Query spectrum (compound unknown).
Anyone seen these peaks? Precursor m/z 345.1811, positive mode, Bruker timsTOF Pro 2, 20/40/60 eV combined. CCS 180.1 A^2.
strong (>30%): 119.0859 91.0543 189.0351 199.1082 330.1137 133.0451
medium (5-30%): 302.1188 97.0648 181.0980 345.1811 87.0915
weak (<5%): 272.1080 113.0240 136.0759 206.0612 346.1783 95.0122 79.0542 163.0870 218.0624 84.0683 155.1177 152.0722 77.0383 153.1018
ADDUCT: [M+H]+
FORMULA: C19H24N2O4
SMILES: CC(C)(C(=O)N1CCN(C(=O)C2(C(=O)O)CC2)CC1)c1ccccc1
